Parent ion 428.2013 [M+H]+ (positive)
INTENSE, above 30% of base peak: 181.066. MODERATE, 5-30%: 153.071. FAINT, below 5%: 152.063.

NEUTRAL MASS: 427.1930
FORMULA: C23H29N3O3S
FRAGMENTS: 181.066 C13H9O+; 153.071 C12H9+; 152.063 C12H8+
RDBE: 11
GROUPS: amide; sulfonamide; benzene ring; piperazine
SMILES: O=C(c1ccc(-c2ccccc2)cc1)N1CCN(S(=O)(=O)N2CCCCCC2)CC1
INSTRUMENT: Bruker timsTOF Pro 2
COLLISION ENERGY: 40 eV
CCS: 210.4
